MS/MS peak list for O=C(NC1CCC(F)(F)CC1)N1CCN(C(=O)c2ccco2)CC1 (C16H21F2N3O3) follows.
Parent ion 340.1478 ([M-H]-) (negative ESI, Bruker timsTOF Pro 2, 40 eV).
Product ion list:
67.0189 | 285 [C4H3O-]; 111.0559 | 356 [C5H7N2O-]; 179.0826 | 1000 [C9H11N2O2-]; 249.1522 | 25.
Collision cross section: 183.8
